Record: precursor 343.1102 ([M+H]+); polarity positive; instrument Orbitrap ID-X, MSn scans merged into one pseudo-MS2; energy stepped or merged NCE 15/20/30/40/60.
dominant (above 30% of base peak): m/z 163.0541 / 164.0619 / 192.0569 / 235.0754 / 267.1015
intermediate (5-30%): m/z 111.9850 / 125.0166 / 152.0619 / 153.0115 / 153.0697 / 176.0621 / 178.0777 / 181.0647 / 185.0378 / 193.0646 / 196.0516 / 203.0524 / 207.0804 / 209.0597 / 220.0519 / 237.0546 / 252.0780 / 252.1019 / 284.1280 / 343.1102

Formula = C18H18N2O3S
Smiles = O(C)c1ccc(C2NC(=S)NC(C)=C2C(=O)OC)c2ccccc12
Name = methyl 4-(4-methoxy-1-naphthyl)-6-methyl-2-thioxo-1,2,3,4-tetrahydro-5-pyrimidinecarboxylate
